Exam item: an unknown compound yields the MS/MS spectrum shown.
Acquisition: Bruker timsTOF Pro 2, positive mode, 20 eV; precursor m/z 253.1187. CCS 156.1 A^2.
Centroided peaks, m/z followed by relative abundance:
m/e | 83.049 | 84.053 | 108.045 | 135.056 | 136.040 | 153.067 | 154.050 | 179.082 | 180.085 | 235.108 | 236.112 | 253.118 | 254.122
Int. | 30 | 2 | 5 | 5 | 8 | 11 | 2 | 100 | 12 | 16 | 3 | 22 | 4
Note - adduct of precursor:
[M+H]+
Molecular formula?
C12H16N2O4
Which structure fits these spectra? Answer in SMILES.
COc1ccnc(C(=O)NC(C)C(C)C(=O)O)c1
